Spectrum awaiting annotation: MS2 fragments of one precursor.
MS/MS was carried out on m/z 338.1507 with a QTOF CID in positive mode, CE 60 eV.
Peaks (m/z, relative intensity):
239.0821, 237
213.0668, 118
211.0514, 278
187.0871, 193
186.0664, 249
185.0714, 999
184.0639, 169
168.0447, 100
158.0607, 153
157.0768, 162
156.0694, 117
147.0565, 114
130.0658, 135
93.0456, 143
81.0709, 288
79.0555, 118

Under [M+H]+, neutral M equals 338.1507 - 1.0073 = 337.1434 Da.
Tolerance 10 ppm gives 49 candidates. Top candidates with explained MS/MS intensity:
C12H19N9OS +0.3 ppm, 100%
C19H19N3O3 +2.3 ppm, 100%
C9H17F2N9O3 +3.5 ppm, 93%
C14H20ClN7O +4.9 ppm, 97%
Tie-break: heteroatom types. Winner C19H19N3O3 (+2.3 ppm, RDBE 12); runner-up C12H19N9OS needs more element kinds.
Fragment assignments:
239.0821 C14H11N2O2+, loss of C5H9NO
211.0514 C12H7N2O2+, loss of C7H13NO
187.0871 C11H11N2O+, loss of C8H9NO2
185.0714 C11H9N2O+, loss of C8H11NO2
184.0639 C11H8N2O+, loss of C8H12NO2
158.0607 C10H8NO+, loss of C9H12N2O2
157.0768 C10H9N2+, loss of C9H11NO3
93.0456 C5H5N2+, loss of C14H15NO3
81.0709 C6H9+, loss of C13H11N3O3
Structural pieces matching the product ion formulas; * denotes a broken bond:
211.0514 *c1ccc(Oc2cccc(C(N)=O)c2)nc1
185.0714 *Nc1ccc(Oc2cccc(*)c2)nc1
184.0639 *Nc1ccc(Oc2cccc(*)c2)nc1
93.0456 *Nc1ccc(*)nc1
Everything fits 3-{[5-(cyclohex-3-ene-1-amido)pyridin-2-yl]oxy}benzamide, C19H19N3O3, SMILES NC(=O)c1cccc(Oc2ccc(NC(=O)C3CC=CCC3)cn2)c1.
